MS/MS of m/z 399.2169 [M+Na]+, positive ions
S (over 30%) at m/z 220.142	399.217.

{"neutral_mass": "376.2275", "candidate_formulas": "C20H29FN4O2 (+0.6 ppm), C22H33ClN2O (-1.2 ppm), C20H37FOS2 (+1.8 ppm), C19H34ClFN2O2 (-4.3 ppm); 22 CHNOPSFCl formulas within 5 ppm", "formula": "C20H29FN4O2", "fragments": "220.142 C10H19N3NaO+", "smiles": "CCN1CCN(C2CCN(C(=O)NC(C)Cc3ccccc3F)CC2)C1=O", "instrument": "Orbitrap ID-X", "collision_energy": "merged NCE 20/45/60"}
